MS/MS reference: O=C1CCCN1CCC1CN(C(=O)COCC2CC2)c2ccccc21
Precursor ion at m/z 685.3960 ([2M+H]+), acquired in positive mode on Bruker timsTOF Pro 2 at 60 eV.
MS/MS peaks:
mz	200.146	231.150	243.149	285.195	289.154
Abund	16	97	16	41	100
